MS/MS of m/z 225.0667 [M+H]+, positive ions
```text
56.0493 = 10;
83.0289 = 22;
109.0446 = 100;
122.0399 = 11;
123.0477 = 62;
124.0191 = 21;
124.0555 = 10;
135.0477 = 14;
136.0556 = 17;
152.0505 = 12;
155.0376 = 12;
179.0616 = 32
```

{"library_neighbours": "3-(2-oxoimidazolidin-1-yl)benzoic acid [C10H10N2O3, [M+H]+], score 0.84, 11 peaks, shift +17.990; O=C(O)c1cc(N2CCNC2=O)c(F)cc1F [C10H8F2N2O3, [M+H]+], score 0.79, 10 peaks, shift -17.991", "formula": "C10H9FN2O3", "fragments": "179.0616 C9H8FN2O+; 136.0556 C8H7FN+; 124.0191 C6H3FNO+; 123.0477 C7H6FN+; 109.0446 C7H6F+", "neutral_losses": "CH2O2 (formic acid (or H2O + CO)) to 179.0616", "smiles": "O=C(O)c1cc(N2CCNC2=O)ccc1F", "name": "2-fluoro-5-(2-oxoimidazolidin-1-yl)benzoic acid", "instrument": "Orbitrap ID-X", "collision_energy": "NCE 60"}
